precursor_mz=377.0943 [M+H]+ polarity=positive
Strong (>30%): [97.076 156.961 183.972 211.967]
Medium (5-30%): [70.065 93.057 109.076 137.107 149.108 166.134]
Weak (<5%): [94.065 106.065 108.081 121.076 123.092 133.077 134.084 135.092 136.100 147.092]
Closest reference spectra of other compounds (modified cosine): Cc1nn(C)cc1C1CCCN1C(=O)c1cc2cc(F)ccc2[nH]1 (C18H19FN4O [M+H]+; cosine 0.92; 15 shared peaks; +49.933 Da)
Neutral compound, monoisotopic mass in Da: 376.0858
Formulas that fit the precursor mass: C10H16ClF3N6O4 (-0.9 ppm), C18H18Cl2N4O (+3.3 ppm), C13H17FN4O6S (+4.6 ppm); 164 CHNOPSFCl formulas within 10 ppm
Candidate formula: C18H18Cl2N4O
Main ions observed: 211.967 C9H4Cl2NO+; 183.972 C8H4Cl2N+; 97.076 C5H9N2+
Can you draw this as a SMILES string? Cc1nn(C)cc1C1CCCN1C(=O)c1[nH]c2ccc(Cl)cc2c1Cl
MS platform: Bruker timsTOF Pro 2
Collision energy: 60 eV
Collision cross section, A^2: 193.8
